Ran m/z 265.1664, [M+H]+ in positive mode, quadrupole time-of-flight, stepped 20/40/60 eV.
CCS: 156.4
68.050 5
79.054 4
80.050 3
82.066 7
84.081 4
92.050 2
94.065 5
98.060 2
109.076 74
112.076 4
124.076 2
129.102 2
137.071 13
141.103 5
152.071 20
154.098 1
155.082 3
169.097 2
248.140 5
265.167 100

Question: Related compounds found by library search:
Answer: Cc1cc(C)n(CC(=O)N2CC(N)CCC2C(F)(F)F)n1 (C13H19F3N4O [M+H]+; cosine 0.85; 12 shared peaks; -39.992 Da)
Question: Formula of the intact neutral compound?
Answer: C13H20N4O2
Question: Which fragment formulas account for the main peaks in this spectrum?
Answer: 152.071 C8H10NO2+; 137.071 C7H9N2O+; 109.076 C6H9N2+
Question: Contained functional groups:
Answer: amide; piperidine; pyrazole
Question: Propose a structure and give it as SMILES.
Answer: Cc1cc(C)n(CC(=O)N2CCCC(C(N)=O)C2)n1
